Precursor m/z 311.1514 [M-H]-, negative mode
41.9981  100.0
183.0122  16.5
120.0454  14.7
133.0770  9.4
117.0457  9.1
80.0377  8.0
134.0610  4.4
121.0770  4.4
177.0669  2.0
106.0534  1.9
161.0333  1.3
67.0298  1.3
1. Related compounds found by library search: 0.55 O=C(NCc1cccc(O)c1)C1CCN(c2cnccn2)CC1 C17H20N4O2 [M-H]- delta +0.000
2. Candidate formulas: C17H20N4O2 (+0.2 ppm), C8H22FN8O2P (-0.2 ppm), C12H20F4N4O (+4.3 ppm); 15 CHNOPSFCl formulas within 5 ppm
3. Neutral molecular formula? C17H20N4O2
4. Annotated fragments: 133.0770 C8H9N2-; 120.0454 C7H6NO-; 117.0457 C7H5N2-; 80.0377 C4H4N2-; 41.9981 CNO-
5. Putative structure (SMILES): CNC(=O)c1cccc(C(=O)N2CCCCC2c2ccn[nH]2)c1
6. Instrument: Orbitrap ID-X
7. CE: NCE 60
